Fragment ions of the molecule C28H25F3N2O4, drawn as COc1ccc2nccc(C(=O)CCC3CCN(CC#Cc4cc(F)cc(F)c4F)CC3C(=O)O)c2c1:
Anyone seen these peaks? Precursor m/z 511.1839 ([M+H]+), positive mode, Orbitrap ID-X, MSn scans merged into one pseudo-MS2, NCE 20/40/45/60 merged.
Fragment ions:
169.0261:100[C9H4F3+] 160.0758:30[C10H10NO+] 250.0840:26[C14H11F3N+] 117.0573:24[C8H7N+] 202.0864:21[C12H12NO2+] 149.0197:18[C9H3F2+] 511.1837:18[C28H26F3N2O4+] 95.0729:17[C6H9N+] 212.0684:14[C11H9F3N+] 114.0913:12[C6H12NO+] 266.1501:11 186.0551:11[C11H8NO2+]
